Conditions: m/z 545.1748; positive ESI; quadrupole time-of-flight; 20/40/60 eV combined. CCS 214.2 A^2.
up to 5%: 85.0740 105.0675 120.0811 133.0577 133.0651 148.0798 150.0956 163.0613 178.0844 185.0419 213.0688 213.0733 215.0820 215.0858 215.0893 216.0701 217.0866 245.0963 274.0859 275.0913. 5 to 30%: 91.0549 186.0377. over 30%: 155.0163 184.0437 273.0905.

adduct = [2M+H]+
formula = C11H16N2O4S
diagnostic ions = 91.0549 = benzyl/tropylium
smiles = C(OC)C(=O)NCc1cccc(S(=O)(=O)NC)c1
